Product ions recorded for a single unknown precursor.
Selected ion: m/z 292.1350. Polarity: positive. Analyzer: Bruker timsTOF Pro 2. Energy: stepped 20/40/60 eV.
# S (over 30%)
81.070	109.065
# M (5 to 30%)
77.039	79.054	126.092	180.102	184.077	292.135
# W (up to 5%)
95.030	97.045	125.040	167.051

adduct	[M+H-NH3]+
neutral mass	308.1536
precursor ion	C16H19FNO3+
fragments	180.102 C10H14NO2+, 126.092 C7H12NO+, 109.065 C7H9O+, 81.070 C6H9+, 79.054 C6H7+
diagnostic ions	77.039 = phenyl
formula	C16H21FN2O3
rdbe	7
groups	amide; benzene ring; aryl fluoride
smiles	NC(=O)C1CCCCC1NC(=O)CCOc1ccccc1F
